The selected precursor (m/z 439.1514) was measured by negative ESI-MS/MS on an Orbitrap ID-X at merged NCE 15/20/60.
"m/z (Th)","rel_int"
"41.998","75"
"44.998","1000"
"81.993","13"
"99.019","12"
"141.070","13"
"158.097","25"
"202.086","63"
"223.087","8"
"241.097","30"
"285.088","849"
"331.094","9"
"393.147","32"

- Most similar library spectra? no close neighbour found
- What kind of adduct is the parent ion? [M+HCOO]-
- Formula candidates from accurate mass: C28H20F2 (-0.3 ppm), C22H22N2O5 (+0.8 ppm), C9H25Cl2FN10O2 (+2.3 ppm), C12H28F2N4O4S2 (+3.0 ppm); 64 CHNOPSFCl formulas within 5 ppm
- Best-fit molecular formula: C22H22N2O5
- In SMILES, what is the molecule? C(OC(=O)NCC(=O)N1CCC2(CC1)OC(=O)c1ccccc12)c1ccccc1
